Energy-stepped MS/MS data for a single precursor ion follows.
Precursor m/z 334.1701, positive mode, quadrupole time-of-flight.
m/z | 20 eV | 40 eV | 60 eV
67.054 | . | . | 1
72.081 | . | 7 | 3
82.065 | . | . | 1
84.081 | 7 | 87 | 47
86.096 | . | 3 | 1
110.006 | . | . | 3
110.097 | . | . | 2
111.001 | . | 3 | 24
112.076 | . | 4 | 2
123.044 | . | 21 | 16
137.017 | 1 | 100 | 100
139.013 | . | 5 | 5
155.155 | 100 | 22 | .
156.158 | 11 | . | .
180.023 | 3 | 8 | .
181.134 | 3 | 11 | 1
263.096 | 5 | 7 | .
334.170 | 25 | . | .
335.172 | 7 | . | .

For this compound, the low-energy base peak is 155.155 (C9H19N2+) and the high-energy base peak is 137.017 (C6H5N2S+).
- Name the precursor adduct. [M+H]+
- Determine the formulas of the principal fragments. 181.134 C10H17N2O+, 155.155 C9H19N2+, 137.017 C6H5N2S+, 84.081 C5H10N+
- Elemental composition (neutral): C16H23N5OS
- Write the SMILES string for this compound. O=C(NCc1cn2ccsc2n1)N1CCCC1CN1CCCC1
